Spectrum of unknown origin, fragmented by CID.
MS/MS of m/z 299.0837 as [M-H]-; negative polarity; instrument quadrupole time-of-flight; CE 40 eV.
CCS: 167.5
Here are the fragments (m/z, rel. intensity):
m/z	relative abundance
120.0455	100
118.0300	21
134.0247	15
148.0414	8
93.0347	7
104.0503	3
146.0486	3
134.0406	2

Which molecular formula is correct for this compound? C16H13FN2O3. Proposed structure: O=C(Cn1c(=O)oc2ccccc21)NCc1ccc(F)cc1.
